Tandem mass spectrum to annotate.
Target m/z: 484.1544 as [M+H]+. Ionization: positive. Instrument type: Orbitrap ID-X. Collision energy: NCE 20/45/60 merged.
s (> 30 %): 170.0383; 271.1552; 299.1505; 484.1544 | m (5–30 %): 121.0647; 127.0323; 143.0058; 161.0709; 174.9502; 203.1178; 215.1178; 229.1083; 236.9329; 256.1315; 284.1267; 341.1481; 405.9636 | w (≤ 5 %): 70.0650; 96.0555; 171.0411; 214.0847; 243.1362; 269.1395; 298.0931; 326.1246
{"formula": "C24H23ClFN5O3", "smiles": "COc1cccc(N2CC(C)Cn3c2nc2c3c(=O)n(Cc3c(F)cccc3Cl)c(=O)n2C)c1"}
